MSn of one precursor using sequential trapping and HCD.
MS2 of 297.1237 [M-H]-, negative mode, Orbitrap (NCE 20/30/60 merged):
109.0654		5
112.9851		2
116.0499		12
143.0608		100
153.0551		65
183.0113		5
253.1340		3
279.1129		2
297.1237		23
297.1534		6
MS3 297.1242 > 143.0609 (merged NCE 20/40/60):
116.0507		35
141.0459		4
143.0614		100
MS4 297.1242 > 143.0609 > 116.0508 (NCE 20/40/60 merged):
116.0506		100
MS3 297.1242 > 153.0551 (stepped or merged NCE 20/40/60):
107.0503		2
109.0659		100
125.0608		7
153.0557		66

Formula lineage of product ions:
C17H17N2O3- -(C8H10O3)-> C9H7N2- -(CHN)-> C8H6N-
C17H17N2O3- -(C9H8N2)-> C8H9O3-
Which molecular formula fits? C17H18N2O3. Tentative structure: O=C(O)C1CCCCC1C(=O)Nc1cnc2ccccc2c1.
